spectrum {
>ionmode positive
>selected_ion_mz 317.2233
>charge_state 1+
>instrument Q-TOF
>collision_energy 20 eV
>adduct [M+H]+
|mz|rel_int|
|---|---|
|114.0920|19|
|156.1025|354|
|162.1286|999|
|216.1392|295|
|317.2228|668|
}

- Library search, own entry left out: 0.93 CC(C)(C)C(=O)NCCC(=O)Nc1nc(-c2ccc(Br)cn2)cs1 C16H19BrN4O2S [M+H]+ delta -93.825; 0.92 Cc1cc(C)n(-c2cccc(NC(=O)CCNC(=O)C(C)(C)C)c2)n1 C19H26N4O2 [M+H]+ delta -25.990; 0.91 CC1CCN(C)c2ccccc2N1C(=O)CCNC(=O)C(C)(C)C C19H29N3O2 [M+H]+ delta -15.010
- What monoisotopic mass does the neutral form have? 316.2151
- Based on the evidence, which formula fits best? C19H28N2O2
- Formula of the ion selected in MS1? C19H29N2O2+
- RDBE: 7
- Functional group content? amide, benzene ring, pyrrolidine
- Elucidated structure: CC(C)(C)C(=O)NCCC(=O)N1CCCC1Cc1ccccc1
